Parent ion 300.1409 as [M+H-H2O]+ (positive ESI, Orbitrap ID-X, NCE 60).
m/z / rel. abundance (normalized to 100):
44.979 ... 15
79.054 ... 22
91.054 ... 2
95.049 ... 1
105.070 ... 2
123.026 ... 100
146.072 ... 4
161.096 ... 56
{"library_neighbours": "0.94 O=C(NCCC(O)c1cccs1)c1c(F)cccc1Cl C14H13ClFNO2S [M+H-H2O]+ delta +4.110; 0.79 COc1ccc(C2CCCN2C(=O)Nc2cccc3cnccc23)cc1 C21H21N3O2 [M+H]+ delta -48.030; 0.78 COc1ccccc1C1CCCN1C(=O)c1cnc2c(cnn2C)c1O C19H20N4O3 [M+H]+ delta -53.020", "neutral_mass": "317.1449", "candidate_formulas": "C13H24ClN5S (+0.3 ppm), C18H23NO2S (-2.4 ppm), C16H17F2N5 (-3.2 ppm); 18 CHNOPSFCl formulas within 5 ppm", "formula": "C18H23NO2S", "precursor_ion": "C18H22NOS+", "smiles": "C(CC(O)c1cccs1)NC(=O)c1ccc(C(C)(C)C)cc1"}
